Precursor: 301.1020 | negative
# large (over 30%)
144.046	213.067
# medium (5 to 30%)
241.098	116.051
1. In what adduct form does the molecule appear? [M-H]-
2. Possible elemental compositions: C12H21ClF2O4 (-1.2 ppm), C16H18N2O2S (+1.2 ppm), C10H20F2N2O4S (-6.3 ppm), C7H17F2N6O3P (+8.3 ppm), C16H15FN2O3 (+8.6 ppm); 49 CHNOPSFCl formulas within 10 ppm
3. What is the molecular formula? C16H18N2O2S
4. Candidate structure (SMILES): CCCC1SCCN1C(=O)c1cc2ccccc2c(=O)[nH]1
5. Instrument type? Bruker timsTOF Pro 2
6. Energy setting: 20/40/60 eV combined
7. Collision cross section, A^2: 172.3
